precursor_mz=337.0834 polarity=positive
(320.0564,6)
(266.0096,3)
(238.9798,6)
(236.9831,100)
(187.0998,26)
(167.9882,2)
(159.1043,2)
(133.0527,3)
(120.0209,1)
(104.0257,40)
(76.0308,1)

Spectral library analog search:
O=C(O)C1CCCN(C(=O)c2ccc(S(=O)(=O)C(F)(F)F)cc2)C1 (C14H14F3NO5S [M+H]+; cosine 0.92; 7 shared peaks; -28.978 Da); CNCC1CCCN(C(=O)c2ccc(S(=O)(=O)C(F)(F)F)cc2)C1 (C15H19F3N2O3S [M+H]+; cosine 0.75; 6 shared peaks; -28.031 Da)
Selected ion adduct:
[M+H]+
neutral_monoisotopic_mass:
336.0755
Formulas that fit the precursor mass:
C16H17FN2OS2 (-1.5 ppm), C13H15F3N2O3S (+1.7 ppm), C11H18ClN4O4P (+2.1 ppm), C8H19ClF2N6S2 (-2.4 ppm), C10H17ClN6O3S (-3.0 ppm); 105 CHNOPSFCl formulas within 10 ppm
Candidate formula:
C13H15F3N2O3S
Identify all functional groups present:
amide, sulfone, primary amine, benzene ring, piperidine, trifluoromethyl
Putative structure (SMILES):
NC1CCCN(C(=O)c2ccc(S(=O)(=O)C(F)(F)F)cc2)C1
MS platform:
Bruker timsTOF Pro 2
Energy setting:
40 eV
Collision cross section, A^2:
179.7
